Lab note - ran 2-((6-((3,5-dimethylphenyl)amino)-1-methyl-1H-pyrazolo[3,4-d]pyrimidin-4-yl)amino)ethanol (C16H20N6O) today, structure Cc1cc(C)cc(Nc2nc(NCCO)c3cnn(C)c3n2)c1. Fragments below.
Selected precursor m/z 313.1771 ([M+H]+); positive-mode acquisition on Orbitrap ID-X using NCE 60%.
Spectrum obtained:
MZ | Abundance %
44.0494 | 66
105.0697 | 28
106.0775 | 38
120.0806 | 38
122.0962 | 19
123.0663 | 93
124.0504 | 74
130.0650 | 51
131.0728 | 19
132.0807 | 19
137.0821 | 17
147.0915 | 18
148.0616 | 23
149.0455 | 20
167.0926 | 49
252.1241 | 100
253.1085 | 30
269.1508 | 20
295.1667 | 32
313.1771 | 21
